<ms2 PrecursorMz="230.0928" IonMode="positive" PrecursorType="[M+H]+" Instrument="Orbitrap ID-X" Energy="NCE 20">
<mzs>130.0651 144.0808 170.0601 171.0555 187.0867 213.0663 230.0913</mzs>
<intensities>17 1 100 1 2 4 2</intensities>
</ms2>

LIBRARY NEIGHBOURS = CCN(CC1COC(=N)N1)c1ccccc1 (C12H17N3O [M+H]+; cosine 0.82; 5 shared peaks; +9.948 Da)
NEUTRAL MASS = 229.0851
FORMULA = C12H11N3O2
NEUTRAL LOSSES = H3N (ammonia) to 213.0663
DIAGNOSTIC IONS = 130.0651 = indolylmethyl (quinolinium)
GROUPS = benzene ring; indole
SMILES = NC1=NC(=O)C(Cc2c[nH]c3ccccc23)O1
NAME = (5R)-2-imino-5-(1H-indol-3-ylmethyl)-5H-1,3-oxazol-4-ol
REPORTED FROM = Streptomyces griseus
